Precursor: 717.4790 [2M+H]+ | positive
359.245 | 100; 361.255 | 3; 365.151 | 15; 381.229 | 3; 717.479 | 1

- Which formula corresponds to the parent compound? C20H30N4O2
- Molecular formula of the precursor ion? C40H61N8O4+
- Instrument: Bruker timsTOF Pro 2
- Collision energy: 20 eV
- CCS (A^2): 265.9
